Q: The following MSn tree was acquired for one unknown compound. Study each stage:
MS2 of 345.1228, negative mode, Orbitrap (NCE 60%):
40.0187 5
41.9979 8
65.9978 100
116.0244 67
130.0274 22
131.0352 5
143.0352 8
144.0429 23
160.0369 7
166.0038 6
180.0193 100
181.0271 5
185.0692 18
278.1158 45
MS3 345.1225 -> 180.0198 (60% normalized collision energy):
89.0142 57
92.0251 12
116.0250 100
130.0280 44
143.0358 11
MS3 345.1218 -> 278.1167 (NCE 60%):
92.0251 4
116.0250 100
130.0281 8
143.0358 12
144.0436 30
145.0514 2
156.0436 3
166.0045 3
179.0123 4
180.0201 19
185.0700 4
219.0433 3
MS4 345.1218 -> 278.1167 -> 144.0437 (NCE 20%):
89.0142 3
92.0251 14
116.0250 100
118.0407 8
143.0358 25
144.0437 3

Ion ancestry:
C16H18ClN6O- -(C3HNO)-> C13H17ClN5- -(C6H13ClN)-> C7H4N4-
- Precursor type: [M-H]-
- Neutral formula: C16H19ClN6O
- Canonical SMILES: CC1CCN(C(=O)CC#N)CC1N(C)c1nc(Cl)nc2[nH]ccc12
